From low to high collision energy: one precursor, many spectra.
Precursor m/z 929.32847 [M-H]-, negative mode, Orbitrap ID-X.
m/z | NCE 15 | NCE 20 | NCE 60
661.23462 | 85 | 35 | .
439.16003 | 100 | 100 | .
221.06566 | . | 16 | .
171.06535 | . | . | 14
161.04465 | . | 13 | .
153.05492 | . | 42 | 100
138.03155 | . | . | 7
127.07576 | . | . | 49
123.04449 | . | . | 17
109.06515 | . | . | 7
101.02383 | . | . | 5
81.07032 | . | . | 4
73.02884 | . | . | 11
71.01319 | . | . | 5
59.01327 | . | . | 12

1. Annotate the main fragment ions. 661.23462 C29H41O17-, 221.06566 C8H13O7-, 171.06535 C8H11O4-, 161.04465 C6H9O5-, 73.02884 C3H5O2-, 59.01327 C2H3O2-
2. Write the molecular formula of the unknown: C42H58O23
3. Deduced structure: OC1C(Oc2ccc(COC(=O)C(CC(=O)OCc3ccc(OC4OC(CO)C(O)C(O)C4O)cc3)(CC(C)C)OC3OC(COC(C)=O)C(O)C(O)C3O)cc2)OC(CO)C(O)C1O
4. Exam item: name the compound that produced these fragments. Gymnoside III
